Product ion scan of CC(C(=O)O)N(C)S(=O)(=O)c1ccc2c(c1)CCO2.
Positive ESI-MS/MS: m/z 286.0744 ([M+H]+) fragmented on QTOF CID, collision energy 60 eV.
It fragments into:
over 30%: m/z 91.055 [C7H7+]	119.049 [C8H7O+]
5 to 30%: m/z 91.073	107.050 [C7H7O+]
